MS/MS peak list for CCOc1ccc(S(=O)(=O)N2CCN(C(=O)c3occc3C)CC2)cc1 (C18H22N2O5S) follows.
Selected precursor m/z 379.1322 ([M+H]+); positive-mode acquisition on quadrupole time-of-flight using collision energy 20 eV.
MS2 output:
379.133 [100%] <C18H23N2O5S+>
109.029 [66%] <C6H5O2+>
297.091 [63%] <C13H17N2O4S+>
185.028 [37%] <C8H9O3S+>
149.060 [33%] <C9H9O2+>
193.098 [10%] <C10H13N2O2+>
271.113 [3%] <C12H19N2O3S+>
269.097 [3%] <C12H17N2O3S+>
83.061 [2%] <C4H7N2+>
Ion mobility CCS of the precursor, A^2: 187.7
